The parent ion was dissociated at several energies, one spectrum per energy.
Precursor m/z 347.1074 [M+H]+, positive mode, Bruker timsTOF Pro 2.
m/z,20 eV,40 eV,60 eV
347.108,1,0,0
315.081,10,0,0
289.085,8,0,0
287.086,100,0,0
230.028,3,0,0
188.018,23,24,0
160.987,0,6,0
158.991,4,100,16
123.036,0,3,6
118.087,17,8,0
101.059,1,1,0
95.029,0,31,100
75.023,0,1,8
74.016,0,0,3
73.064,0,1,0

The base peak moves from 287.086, C12H16FN2O3S+, at the lowest energy to 95.029, C6H4F+, at the highest.
Can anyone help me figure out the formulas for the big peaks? 287.086 C12H16FN2O3S+, 188.018 C7H7FNO2S+, 158.991 C6H4FO2S+, 118.087 C5H12NO2+, 95.029 C6H4F+
What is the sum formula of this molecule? C14H19FN2O5S
Compound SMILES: COC(=O)C(C)(C)NC(=O)CCNS(=O)(=O)c1ccc(F)cc1
